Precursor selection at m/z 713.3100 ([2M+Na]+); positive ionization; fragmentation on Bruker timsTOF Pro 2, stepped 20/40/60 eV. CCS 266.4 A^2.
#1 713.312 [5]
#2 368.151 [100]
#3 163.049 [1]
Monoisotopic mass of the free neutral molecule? 345.1601. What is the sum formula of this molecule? C17H20FN5O2. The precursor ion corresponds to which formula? C34H40F2N10NaO4+.
